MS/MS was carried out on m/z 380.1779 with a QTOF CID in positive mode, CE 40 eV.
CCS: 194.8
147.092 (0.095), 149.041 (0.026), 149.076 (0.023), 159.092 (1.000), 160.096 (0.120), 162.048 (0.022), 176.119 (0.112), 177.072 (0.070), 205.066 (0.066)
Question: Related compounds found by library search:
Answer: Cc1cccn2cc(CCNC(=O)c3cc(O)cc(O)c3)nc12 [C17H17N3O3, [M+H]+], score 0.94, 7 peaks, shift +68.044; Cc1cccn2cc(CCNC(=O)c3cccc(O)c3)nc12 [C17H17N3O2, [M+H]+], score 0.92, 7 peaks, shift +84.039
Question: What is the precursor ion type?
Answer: [M+H]+
Question: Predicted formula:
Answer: C22H22FN3O2
Question: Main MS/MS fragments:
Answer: 177.072 C11H10FO+, 176.119 C10H14N3+, 147.092 C9H11N2+
Question: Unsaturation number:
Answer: 13
Question: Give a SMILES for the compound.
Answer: Cn1c(CCNC(=O)C2CC23CCOc2ccc(F)cc23)nc2ccccc21
